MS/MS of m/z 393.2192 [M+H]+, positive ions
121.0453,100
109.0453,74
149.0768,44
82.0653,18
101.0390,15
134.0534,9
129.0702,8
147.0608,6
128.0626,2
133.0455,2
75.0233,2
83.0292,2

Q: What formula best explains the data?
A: C21H29FN2O4
Q: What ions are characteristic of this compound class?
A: 109.0453 = fluorobenzyl
Q: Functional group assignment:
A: amide; alcohol; benzene ring; pyrrolidine; aryl fluoride
Q: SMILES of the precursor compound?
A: C1CC(O)(CNC(=O)C(O)C(C)C)CN1C(=O)C1(c2ccc(F)cc2)CCC1
Q: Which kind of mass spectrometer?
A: Bruker timsTOF Pro 2
Q: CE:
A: 60 eV
Q: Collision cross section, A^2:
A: 192.9
